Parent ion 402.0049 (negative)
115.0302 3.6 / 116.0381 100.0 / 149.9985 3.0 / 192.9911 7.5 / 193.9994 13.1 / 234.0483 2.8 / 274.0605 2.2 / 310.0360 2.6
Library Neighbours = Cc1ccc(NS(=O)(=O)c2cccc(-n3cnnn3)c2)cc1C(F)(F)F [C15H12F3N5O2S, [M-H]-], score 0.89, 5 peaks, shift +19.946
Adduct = [M-H]-
Candidate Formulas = C15H7FN5O6P (+0.9 ppm), C14H9ClF3N5O2S (+1.0 ppm), C16H15ClFNO4S2 (+1.7 ppm), C10H16ClFN5O3PS2 (+4.2 ppm); 224 CHNOPSFCl formulas within 10 ppm
Formula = C14H9ClF3N5O2S
Precursor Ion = C14H8ClF3N5O2S-
Fragments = 193.9994 C7H4ClF3N-
Groups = aniline nitrogen; sulfonamide; benzene ring; trifluoromethyl; aryl chloride
Smiles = O=S(=O)(Nc1ccc(Cl)c(C(F)(F)F)c1)c1cccc(-n2cnnn2)c1
Instrument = Bruker timsTOF Pro 2
Collision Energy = 40 eV
Ccs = 180.2
